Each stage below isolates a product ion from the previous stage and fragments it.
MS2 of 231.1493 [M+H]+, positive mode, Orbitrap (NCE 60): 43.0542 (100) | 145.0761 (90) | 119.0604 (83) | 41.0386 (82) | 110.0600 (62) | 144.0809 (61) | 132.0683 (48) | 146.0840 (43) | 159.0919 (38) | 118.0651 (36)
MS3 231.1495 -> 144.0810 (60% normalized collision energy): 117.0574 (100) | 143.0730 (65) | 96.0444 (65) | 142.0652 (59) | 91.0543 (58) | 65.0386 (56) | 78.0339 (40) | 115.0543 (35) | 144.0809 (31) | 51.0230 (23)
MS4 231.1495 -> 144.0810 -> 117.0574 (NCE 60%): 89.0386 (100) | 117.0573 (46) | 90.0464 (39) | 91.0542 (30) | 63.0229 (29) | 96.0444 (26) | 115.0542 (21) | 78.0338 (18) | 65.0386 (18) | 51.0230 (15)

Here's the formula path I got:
C14H19N2O+ -(C4H9NO)-> C10H10N+ -(C2H3)-> C8H7N+
FORMULA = C14H18N2O
CLASS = Organoheterocyclic compounds > Pyrazolopyridines
NAME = ibudilast
SMILES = c1(C(C)C)nn2ccccc2c1C(=O)C(C)C
